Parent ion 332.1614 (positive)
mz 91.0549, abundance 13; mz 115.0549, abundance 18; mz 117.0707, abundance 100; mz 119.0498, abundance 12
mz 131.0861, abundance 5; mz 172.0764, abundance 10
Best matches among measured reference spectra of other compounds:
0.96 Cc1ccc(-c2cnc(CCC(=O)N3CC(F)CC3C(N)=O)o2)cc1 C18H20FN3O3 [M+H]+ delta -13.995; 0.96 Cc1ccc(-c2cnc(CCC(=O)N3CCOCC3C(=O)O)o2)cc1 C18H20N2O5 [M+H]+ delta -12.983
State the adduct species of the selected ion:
[M+H]+
Q: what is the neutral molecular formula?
C17H21N3O4
Assigned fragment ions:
172.0764 C11H10NO+; 91.0549 C7H7+
Propose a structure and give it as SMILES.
COCC(NC(=O)CCc1ncc(-c2ccc(C)cc2)o1)C(N)=O
Which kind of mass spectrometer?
Bruker timsTOF Pro 2
Collision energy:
60 eV
CCS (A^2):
182.4
